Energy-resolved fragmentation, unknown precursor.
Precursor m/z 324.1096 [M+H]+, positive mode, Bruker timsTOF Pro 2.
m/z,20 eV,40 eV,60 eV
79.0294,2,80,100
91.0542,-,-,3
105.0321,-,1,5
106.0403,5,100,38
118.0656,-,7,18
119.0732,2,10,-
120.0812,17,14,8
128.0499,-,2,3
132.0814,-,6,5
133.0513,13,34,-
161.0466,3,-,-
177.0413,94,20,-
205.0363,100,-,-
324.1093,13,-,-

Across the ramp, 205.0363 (C8H5N4O3+) is the base peak at the low end and 79.0294 (C4H3N2+) at the high end.
Question: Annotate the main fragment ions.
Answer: 205.0363 C8H5N4O3+, 177.0413 C7H5N4O2+, 133.0513 C6H5N4+, 120.0812 C8H10N+, 118.0656 C8H8N+, 79.0294 C4H3N2+
Question: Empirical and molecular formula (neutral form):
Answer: C16H13N5O3
Question: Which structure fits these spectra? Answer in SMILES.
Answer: O=C(Cn1c(-c2ncccn2)noc1=O)N1CCc2ccccc21
